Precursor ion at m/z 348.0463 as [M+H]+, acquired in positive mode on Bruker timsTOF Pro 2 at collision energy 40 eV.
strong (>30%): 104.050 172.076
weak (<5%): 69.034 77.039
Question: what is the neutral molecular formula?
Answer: C17H14ClNO3S
Question: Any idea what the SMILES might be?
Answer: c1ccccc1-c1nc(CS(=O)(=O)c2cccc(Cl)c2)c(C)o1
Question: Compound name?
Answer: 4-[(3-chlorobenzenesulfonyl)methyl]-5-methyl-2-phenyl-1,3-oxazole
